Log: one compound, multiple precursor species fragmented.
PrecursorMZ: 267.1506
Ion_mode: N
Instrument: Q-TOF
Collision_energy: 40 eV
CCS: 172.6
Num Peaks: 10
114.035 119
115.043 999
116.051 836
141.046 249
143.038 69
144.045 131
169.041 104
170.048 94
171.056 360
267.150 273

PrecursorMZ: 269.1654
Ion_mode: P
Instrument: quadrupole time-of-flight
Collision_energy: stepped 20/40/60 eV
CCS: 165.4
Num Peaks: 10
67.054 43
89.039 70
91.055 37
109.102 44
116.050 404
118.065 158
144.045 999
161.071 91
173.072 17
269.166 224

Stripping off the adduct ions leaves 268.1579 from 267.1506 as [M-H]-; 268.1581 from 269.1654 as [M+H]+.
Formula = C17H20N2O
Fragments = from the [M-H]- precursor, 171.056 C10H7N2O-; 144.045 C9H6NO-; 141.046 C9H5N2-; 116.051 C8H6N-; 115.043 C8H5N-
Smiles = O=C(NC1CC12CCCCC2)c1ccc2cc[nH]c2c1
